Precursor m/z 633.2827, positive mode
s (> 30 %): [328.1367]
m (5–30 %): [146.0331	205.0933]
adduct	[2M+Na]+
neutral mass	305.1463
formula	C12H18F3N5O
rdbe	5
instrument	Bruker timsTOF Pro 2
collision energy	40 eV
ccs	251.7
